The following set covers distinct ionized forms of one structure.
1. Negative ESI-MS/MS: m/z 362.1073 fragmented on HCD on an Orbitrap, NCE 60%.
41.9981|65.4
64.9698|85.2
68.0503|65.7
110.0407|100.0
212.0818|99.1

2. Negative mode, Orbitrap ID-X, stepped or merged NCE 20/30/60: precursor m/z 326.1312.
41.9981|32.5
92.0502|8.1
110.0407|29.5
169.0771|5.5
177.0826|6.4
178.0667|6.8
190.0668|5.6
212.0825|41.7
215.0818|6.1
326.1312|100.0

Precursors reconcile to 327.1379 from 362.1073 as [M+Cl]-, 327.1385 from 326.1312 as [M-H]-.
Anyone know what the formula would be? C18H18FN3O2. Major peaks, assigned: from the [M-H]- precursor, 212.0825 C12H10N3O-, 177.0826 C10H10FN2-, 110.0407 C6H5FN-, 92.0502 C6H6N-, 41.9981 CNO-. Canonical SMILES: O=C(Nc1cccc(F)c1)NC1CCCN(c2ccccc2)C1=O.
